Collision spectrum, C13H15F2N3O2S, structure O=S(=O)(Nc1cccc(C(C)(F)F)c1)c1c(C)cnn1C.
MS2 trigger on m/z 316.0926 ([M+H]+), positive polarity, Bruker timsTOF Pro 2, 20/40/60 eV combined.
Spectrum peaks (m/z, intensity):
m/z (Th), Intensity, annotation
95.061, 0.02, 
96.069, 0.02, C5H8N2+
97.077, 0.02, C5H9N2+
109.045, 0.03, 
136.056, 0.04, 
137.064, 0.16, 
142.047, 0.04, C7H6F2N+
157.071, 0.04, 
276.081, 0.06, C13H14N3O2S+
296.087, 1.00, C13H15FN3O2S+
316.093, 0.07, C13H16F2N3O2S+
